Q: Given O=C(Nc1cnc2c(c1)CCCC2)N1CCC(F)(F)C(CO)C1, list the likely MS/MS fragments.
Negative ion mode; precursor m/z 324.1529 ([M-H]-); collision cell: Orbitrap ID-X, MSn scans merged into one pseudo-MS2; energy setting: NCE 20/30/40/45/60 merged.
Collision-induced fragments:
106.030,"10" 112.056,"7" 119.062,"22" 130.067,"20" 136.040,"14" 147.092,"88" 150.073,"7" 173.071,"9" 274.136,"9" 286.136,"7" 304.146,"34" 324.152,"100"
